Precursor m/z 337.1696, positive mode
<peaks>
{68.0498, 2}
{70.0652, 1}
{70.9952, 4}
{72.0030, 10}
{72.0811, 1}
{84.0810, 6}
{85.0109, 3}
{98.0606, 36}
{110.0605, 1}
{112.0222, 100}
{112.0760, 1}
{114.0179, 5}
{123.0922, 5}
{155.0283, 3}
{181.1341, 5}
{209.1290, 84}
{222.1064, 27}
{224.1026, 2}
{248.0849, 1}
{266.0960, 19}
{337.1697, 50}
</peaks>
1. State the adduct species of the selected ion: [M+H]+
2. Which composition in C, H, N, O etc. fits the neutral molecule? C16H24N4O2S
3. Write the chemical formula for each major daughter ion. 266.0960 C12H16N3O2S+, 222.1064 C11H16N3S+, 209.1290 C11H17N2O2+, 112.0222 C5H6NS+, 98.0606 C5H8NO+
4. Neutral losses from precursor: C4H9N (pyrrolidine) to 266.0960
5. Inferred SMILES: Cc1csc(CNC(=O)C2CCCN(C(=O)N3CCCC3)C2)n1
6. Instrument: Bruker timsTOF Pro 2
7. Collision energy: stepped 20/40/60 eV
8. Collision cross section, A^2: 182.4
